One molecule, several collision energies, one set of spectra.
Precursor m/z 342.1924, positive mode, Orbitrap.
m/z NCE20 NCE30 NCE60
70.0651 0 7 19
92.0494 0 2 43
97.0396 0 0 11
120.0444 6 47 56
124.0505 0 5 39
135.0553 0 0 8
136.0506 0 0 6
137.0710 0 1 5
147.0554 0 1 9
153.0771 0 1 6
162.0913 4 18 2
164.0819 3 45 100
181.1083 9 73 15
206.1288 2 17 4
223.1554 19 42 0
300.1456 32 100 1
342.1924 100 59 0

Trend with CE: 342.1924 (C18H24N5O2+) dominant early, 164.0819 (C8H10N3O+) dominant late.
{"adduct": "[M+H]+", "formula": "C18H23N5O2", "name": "N-[1-(3-PROPOXYPYRAZIN-2-YL)PYRROLIDIN-3-YL]-2-(PYRIDIN-3-YL)ACETAMIDE", "smiles": "CCCOc1nccnc1N1CCC(NC(=O)Cc2cccnc2)C1"}
